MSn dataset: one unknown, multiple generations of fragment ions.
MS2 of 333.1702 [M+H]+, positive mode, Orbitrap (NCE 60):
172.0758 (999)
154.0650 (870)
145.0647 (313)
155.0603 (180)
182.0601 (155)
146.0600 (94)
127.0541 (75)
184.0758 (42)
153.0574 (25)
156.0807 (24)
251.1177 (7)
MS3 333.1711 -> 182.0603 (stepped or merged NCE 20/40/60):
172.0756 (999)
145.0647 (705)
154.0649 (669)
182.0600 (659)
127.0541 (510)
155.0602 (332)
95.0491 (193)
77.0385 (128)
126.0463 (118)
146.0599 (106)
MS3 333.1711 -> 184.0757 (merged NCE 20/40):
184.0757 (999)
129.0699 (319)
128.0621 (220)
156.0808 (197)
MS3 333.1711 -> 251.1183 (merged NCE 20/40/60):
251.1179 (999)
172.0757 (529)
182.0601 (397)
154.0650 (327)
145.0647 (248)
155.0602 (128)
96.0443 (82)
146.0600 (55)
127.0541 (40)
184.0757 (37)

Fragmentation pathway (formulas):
C20H21N4O+ -(C8H13N3)-> C12H8NO+
C20H21N4O+ -(C8H11N3)-> C12H10NO+
C20H21N4O+ -(C4H6N2)-> C16H15N2O+
FORMULA	C20H20N4O
SMILES	Cc1cnn(C2CCN(C(=O)c3cncc(-c4ccccc4)c3)C2)c1
